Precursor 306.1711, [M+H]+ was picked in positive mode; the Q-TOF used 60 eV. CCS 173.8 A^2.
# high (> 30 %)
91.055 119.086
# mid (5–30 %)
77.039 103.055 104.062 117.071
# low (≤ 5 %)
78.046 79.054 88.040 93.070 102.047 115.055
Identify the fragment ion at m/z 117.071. C9H9+. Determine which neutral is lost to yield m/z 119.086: C8H13NO4. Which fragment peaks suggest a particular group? 91.055 = benzyl/tropylium, 77.039 = phenyl. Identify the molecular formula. C17H23NO4. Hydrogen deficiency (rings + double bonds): 7. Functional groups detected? carboxylic acid; amide; benzene ring. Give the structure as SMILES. Cc1ccc(C)c(CC(=O)N(CC(=O)O)C2CCOCC2)c1.
